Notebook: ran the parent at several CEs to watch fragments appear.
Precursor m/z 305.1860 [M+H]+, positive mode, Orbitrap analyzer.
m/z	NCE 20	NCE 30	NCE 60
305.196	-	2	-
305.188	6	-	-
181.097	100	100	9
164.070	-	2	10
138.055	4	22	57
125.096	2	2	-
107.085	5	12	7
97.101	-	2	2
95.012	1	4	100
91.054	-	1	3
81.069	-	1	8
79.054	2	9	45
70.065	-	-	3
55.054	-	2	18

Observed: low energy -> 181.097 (C9H13N2O2+) base peak; high energy -> 95.012 (C5H3O2+) base peak.
{"fragments": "181.097 C9H13N2O2+, 164.070 C9H10NO2+, 138.055 C7H8NO2+, 107.085 C8H11+, 95.012 C5H3O2+, 79.054 C6H7+, 55.054 C4H7+", "formula": "C17H24N2O3", "smiles": "C1CN(C(=O)CCC2CCCC2)CCN1C(=O)c1ccco1"}
